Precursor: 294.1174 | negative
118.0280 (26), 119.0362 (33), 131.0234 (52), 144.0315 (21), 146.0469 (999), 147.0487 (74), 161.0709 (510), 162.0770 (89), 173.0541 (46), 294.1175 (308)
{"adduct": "[M-H]-", "neutral_mass": "295.1245", "formula": "C13H15F2N5O", "fragments": "173.0541 C7H7F2N2O-; 146.0469 C6H4N5-; 131.0234 C7H3N2O-", "smiles": "CCNc1cnc(-c2noc(CC3CC(F)(F)C3)n2)cn1", "instrument": "Bruker timsTOF Pro 2", "collision_energy": "20/40/60 eV combined", "ccs": "174.2"}
